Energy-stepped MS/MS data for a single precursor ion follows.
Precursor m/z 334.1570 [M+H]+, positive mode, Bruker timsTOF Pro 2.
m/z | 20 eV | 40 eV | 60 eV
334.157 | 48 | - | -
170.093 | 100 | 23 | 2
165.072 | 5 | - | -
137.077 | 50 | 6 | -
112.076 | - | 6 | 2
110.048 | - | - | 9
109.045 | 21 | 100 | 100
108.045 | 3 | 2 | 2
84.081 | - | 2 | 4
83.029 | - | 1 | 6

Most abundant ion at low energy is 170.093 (C7H12N3O2+); at high energy it is 109.045 (C7H6F+).
{"fragments": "170.093 C7H12N3O2+; 137.077 C9H10F+; 109.045 C7H6F+", "formula": "C17H20FN3O3", "name": "5-{1-[3-(2-fluorophenyl)-2-methylpropanoyl]piperidin-4-yl}-2,3-dihydro-1,3,4-oxadiazol-2-one", "smiles": "C1CC(c2n[nH]c(=O)o2)CCN1C(=O)C(C)Cc1ccccc1F"}
